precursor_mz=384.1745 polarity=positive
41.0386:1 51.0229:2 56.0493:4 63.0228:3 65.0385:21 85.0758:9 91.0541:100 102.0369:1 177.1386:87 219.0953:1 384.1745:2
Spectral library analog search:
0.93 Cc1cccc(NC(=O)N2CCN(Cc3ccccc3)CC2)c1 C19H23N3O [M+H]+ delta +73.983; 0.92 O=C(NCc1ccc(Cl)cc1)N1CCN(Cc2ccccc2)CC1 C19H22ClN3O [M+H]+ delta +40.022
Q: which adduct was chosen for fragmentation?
[M+H]+
Formulas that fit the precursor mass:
C19H19F2N7 (+0.6 ppm), C21H25N3O2S (+1.2 ppm), C12H26ClN7O5 (-3.1 ppm), C19H30NO3PS (-3.1 ppm), C9H25F3N7O4P (+3.8 ppm); 38 CHNOPSFCl formulas within 5 ppm
Formula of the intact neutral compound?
C21H25N3O2S
Marker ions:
91.0541 = benzyl/tropylium
Groups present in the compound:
ester; tertiary amine; aniline nitrogen; benzene ring; piperazine
Structural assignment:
CCOC(=O)c1ccc(NC(=S)N2CCN(Cc3ccccc3)CC2)cc1
Instrument:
Orbitrap ID-X, MSn scans merged into one pseudo-MS2
Collision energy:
stepped or merged NCE 15/20/40/60
